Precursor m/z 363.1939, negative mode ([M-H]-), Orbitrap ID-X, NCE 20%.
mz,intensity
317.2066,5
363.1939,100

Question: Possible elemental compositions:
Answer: C20H24N6O (0.0 ppm), C17H33O6P (-0.8 ppm), C18H34FO2PS (+2.9 ppm), C19H28F4O2 (-3.8 ppm), C17H30F2N2O2S (+4.3 ppm); 23 CHNOPSFCl formulas within 5 ppm
Question: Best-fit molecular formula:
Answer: C20H24N6O
Question: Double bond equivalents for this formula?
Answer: 12
